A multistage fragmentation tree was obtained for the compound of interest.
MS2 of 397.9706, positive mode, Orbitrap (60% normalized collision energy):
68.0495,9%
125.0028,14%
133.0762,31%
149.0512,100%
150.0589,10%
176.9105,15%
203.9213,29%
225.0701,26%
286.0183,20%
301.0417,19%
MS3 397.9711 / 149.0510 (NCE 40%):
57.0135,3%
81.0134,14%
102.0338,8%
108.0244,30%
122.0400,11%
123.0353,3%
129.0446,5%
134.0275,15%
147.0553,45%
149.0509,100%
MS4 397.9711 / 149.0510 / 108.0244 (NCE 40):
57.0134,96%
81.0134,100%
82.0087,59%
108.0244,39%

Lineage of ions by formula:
C15H11BrClFN3O2+, minus C7H5BrClNO2 gives C8H6FN2+, minus C2H3N gives C6H3FN+
adduct	[M+H]+
formula	C15H10BrClFN3O2
class	Benzoic acids and derivatives
smiles	Cn1cnc2c(F)c(Nc3ccc(Br)cc3Cl)c(C(=O)O)cc21
